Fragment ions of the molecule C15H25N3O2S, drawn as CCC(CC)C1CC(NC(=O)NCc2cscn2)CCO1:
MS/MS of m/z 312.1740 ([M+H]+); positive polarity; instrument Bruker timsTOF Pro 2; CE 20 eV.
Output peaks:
x = [115.0332, 98.0066, 141.0123, 172.1700]
i = [100.0, 23.9, 3.1, 2.0]
Collision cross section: 182.0
